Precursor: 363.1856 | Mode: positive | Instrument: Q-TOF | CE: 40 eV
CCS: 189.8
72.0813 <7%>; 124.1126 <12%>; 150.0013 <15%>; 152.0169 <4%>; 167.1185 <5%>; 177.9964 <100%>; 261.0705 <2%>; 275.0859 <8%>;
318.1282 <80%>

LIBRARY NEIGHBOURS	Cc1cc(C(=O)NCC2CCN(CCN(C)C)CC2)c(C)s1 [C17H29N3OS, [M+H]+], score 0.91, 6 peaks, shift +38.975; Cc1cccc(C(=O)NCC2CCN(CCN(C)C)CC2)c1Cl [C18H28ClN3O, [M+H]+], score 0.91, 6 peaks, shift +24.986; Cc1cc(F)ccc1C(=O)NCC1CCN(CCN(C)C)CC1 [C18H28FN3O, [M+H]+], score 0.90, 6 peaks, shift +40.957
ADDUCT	[M+H]+
CANDIDATE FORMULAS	C18H26N4O2S (+1.9 ppm), C16H28FN2O4P (+3.5 ppm), C15H22N8O3 (-8.7 ppm), C10H27FN6O5S (+9.8 ppm); 61 CHNOPSFCl formulas within 10 ppm
FORMULA	C18H26N4O2S
FRAGMENTS	318.1282 C16H20N3O2S+, 177.9964 C8H4NO2S+, 150.0013 C7H4NOS+
RDBE	8
GROUPS	amide, tertiary amine, piperidine, furan, thiazole
SMILES	CN(C)CCN1CCC(CNC(=O)c2cnc(-c3ccco3)s2)CC1
